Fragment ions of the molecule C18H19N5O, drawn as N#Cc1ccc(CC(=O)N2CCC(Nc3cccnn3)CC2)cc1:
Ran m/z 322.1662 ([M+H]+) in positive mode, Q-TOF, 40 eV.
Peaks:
strong (>30%): 84.0820 [C5H10N+] 96.0569 [C4H6N3+] 116.0504 [C8H6N+]
medium (5-30%): 162.1032 [C9H12N3+] 108.0565 [C5H6N3+] 227.1192 [C14H15N2O+] 82.0667 [C5H8N+] 322.1678 [C18H20N5O+] 179.1299 [C9H15N4+]
weak (<5%): 134.0719 [C7H8N3+] 89.0398 [C7H5+] 173.0720 [C10H9N2O+]
Ion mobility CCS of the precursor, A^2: 171.2
